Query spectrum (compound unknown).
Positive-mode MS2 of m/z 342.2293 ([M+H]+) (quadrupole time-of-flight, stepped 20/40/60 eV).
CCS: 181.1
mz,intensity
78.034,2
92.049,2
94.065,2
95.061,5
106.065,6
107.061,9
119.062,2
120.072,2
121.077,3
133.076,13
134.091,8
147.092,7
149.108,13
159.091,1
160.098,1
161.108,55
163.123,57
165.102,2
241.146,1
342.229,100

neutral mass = 341.2216
precursor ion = C19H28N5O+
fragments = 163.123 C10H15N2+, 161.108 C10H13N2+, 149.108 C9H13N2+, 133.076 C8H9N2+, 107.061 C6H7N2+
formula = C19H27N5O
smiles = Cn1cc(C2OCCCC2NCc2ccc(N3CCCC3)nc2)cn1
